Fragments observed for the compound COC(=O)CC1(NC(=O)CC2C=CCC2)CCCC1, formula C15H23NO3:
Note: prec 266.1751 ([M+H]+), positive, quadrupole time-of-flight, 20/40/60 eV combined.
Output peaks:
65.039:4 "C5H5+"
67.055:35 "C5H7+"
77.039:3 "C6H5+"
79.054:14 "C6H7+"
81.070:48 "C6H9+"
83.086:11 "C6H11+"
84.081:35 "C5H10N+"
99.081:4 "C6H11O+"
109.065:38 "C7H9O+"
126.092:100 "C7H12NO+"
141.092:20 "C8H13O2+"
158.119:26 "C8H16NO2+"
192.139:6 "C12H18NO+"
234.150:32 "C14H20NO2+"
266.176:19 "C15H24NO3+"
